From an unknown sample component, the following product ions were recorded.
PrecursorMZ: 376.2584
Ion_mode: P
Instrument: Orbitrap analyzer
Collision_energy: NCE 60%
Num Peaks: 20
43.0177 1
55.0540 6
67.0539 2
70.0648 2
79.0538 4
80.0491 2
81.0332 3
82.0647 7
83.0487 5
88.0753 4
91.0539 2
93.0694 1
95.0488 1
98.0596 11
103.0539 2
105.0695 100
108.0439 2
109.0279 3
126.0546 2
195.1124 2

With [M+H]+ as the ion type, we get M = 376.2584 - 1.0073 = 375.2511.
With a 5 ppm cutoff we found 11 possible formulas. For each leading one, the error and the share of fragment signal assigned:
C15H34N7O2P -0.1 ppm, 99%
C14H30FN9O2 +1.3 ppm, 99%
C21H33N3O3 -2.8 ppm, 100%
C14H33N9OS -4.7 ppm, 96%
Fragment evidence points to C21H33N3O3; deviation -2.8 ppm, 7 rings plus double bonds.
Going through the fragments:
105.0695 C8H9+, loss of C13H25N3O3
98.0596 C5H8NO+, loss of C16H26N2O2
88.0753 C4H10NO+, loss of C17H24N2O2
83.0487 C5H7O+, loss of C16H27N3O2
82.0647 C5H8N+, loss of C16H26N2O3
79.0538 C6H7+, loss of C15H27N3O3
55.0540 C4H7+, loss of C17H27N3O3
Annotated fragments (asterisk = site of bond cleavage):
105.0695 *Cc1cccc(C)c1
88.0753 *N1CCOCC1
83.0487 *CC(C*)OCC
79.0538 *c1cccc(*)c1
So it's CCOC1CC(CNC(=O)N(C)Cc2cccc(C)c2)(N2CCOCC2)C1, which fits C21H33N3O3.
